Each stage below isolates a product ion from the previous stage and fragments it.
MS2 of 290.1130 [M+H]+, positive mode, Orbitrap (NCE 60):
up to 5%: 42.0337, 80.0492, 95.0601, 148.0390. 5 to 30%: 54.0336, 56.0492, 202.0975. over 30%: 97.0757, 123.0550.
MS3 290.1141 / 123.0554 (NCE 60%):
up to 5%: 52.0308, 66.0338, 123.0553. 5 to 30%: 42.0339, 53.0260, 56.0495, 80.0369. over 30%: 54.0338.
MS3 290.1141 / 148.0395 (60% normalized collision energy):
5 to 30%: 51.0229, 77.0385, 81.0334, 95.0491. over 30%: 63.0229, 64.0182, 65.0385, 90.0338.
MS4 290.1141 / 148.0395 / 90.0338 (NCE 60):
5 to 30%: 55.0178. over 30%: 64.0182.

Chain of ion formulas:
C14H16N3O4+, minus C8H9NO3 gives C6H7N2O+
C14H16N3O4+, minus C6H10N2O2 gives C8H6NO2+, minus C2H2O2 gives C6H4N+
1. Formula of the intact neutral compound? C14H15N3O4
2. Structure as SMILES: c1ccc(OCC(=O)O)cc1NC(=O)c1cc(C)nn1C
